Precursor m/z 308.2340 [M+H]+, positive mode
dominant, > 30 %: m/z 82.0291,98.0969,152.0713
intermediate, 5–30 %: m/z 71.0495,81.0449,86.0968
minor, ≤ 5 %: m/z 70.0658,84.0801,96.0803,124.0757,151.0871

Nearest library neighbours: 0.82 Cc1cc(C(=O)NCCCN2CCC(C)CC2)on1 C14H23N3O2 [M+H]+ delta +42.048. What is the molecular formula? C17H29N3O2. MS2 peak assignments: 152.0713 C8H10NO2+; 98.0969 C6H12N+; 82.0291 C4H4NO+. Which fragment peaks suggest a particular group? 84.0801 = tetrahydropyridinium (piperidine type). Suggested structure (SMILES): Cc1noc(C(C)C)c1C(=O)NCC(C)CN1CCCCC1. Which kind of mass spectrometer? Bruker timsTOF Pro 2. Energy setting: 60 eV. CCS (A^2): 176.4.
